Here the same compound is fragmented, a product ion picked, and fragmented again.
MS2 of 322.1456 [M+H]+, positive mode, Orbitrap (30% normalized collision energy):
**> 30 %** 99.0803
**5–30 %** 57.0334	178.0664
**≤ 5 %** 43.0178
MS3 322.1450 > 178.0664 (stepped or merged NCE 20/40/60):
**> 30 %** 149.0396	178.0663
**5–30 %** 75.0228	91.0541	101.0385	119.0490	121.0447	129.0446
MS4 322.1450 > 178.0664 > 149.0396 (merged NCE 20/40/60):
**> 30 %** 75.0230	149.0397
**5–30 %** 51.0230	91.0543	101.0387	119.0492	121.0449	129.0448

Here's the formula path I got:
C17H21FNO4+ -(C7H12O3)-> C10H9FNO+ -(CH3N)-> C9H6FO+
{"formula": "C17H20FNO4", "smiles": "CC1(C(=O)N2CCc3cc(F)c(C(=O)O)cc3C2)CCCOC1"}
